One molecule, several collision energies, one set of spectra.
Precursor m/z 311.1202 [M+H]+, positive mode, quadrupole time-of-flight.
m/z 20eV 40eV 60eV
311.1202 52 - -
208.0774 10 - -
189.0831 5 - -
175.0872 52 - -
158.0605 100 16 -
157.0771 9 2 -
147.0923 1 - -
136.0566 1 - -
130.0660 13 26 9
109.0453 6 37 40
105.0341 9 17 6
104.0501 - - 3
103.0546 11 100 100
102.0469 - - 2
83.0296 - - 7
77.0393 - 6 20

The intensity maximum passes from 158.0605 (C10H8NO+) at low energy to 103.0546 (C8H7+) at high energy.
Fragments: 158.0605 C10H8NO+; 109.0453 C7H6F+; 103.0546 C8H7+
Formula: C18H15FN2O2
Smiles: O=C(Cc1ccccc1F)NCc1coc(-c2ccccc2)n1
Name: 2-(2-fluorophenyl)-N-[(2-phenyl-1,3-oxazol-4-yl)methyl]acetamide
